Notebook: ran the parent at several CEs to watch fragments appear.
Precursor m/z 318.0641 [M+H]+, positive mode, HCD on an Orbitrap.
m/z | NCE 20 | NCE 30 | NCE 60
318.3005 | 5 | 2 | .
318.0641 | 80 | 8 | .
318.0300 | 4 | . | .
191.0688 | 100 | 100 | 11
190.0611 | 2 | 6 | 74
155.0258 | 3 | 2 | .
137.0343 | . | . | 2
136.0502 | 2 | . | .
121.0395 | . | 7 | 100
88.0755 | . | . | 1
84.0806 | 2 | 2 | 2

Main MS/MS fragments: 191.0688 C9H9N3O2+, 190.0611 C9H8N3O2+. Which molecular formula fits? C15H12ClN3O3. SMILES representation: c1(Cl)cccc(OC(C)c2nc(-c3ccc(=O)[nH]c3)no2)c1.
